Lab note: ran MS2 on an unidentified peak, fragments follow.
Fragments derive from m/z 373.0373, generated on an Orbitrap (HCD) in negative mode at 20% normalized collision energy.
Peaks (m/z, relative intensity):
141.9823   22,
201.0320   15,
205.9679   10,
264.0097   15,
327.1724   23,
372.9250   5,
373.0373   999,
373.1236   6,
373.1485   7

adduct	[M-H]-
precursor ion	C13H14ClN4O5S-
formula	C13H15ClN4O5S
smiles	COCCOc1ccc(Cl)cc1S(=O)(=O)NC(=O)Cn1cncn1
